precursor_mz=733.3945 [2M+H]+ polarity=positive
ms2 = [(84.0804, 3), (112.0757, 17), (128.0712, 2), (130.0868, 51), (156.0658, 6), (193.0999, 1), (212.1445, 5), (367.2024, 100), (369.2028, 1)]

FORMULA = C22H26N2O3
FRAGMENTS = 367.2024 C22H27N2O3+, 212.1445 C15H18N+, 156.0658 C7H10NO3+, 130.0868 C6H12NO2+, 112.0757 C6H10NO+
DIAGNOSTIC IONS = 84.0804 = tetrahydropyridinium (piperidine type)
SMILES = O=C(O)C1CCN(C(=O)NCCC(c2ccccc2)c2ccccc2)CC1
NAME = 1-[(3,3-diphenylpropyl)carbamoyl]piperidine-4-carboxylic acid
INSTRUMENT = Bruker timsTOF Pro 2
COLLISION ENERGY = 20/40/60 eV combined
CCS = 276.3
